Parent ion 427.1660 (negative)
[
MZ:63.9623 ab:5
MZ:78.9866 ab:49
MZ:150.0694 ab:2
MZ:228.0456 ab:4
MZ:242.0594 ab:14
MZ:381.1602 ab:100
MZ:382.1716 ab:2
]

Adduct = [M+HCOO]-
Formula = C17H26N4O4S
Fragments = 381.1602 C17H25N4O4S-; 242.0594 C9H12N3O3S-; 78.9866 CH3O2S-; 63.9623 O2S-
Smiles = CC1CCC(NC(=O)Cn2cnc3c(c2=O)CCN(S(C)(=O)=O)C3)CC1
Name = 2-{7-methanesulfonyl-4-oxo-3H,4H,5H,6H,7H,8H-pyrido[3,4-d]pyrimidin-3-yl}-N-(4-methylcyclohexyl)acetamide
Instrument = Bruker timsTOF Pro 2
Collision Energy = 20/40/60 eV combined
Ccs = 202.6
